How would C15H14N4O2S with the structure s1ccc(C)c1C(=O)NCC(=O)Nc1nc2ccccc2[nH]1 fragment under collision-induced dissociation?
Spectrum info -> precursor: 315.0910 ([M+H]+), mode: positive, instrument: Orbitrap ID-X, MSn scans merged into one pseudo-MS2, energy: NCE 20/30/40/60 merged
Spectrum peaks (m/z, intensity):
- Major (over 30%): 65.0385 125.0053 134.0711
- Moderate (5 to 30%): 53.0385 80.0494 92.0494 93.0572
- Minor (up to 5%): 44.9794 97.0105 107.0603 146.0712 154.0320 182.0270 315.0910
